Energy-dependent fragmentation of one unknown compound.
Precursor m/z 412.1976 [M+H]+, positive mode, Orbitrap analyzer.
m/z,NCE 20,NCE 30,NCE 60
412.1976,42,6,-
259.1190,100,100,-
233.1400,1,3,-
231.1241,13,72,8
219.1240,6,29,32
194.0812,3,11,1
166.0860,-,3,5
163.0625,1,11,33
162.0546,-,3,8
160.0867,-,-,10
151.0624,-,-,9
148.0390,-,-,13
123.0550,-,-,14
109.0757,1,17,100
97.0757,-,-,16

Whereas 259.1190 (C13H15N4O2+) is the most intense fragment under gentle conditions, 109.0757 (C6H9N2+) prevails under harsh ones.
Question: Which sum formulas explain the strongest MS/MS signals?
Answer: 259.1190 C13H15N4O2+, 231.1241 C12H15N4O+, 219.1240 C11H15N4O+, 194.0812 C10H12NO3+, 148.0390 C8H6NO2+, 123.0550 C6H7N2O+, 109.0757 C6H9N2+, 97.0757 C5H9N2+
Question: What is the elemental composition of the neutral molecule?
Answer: C21H25N5O4
Question: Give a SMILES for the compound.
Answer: COc1ccc(NC(=O)Cn2c(-n3nc(C)cc3C)nc(C)c(C)c2=O)c(OC)c1
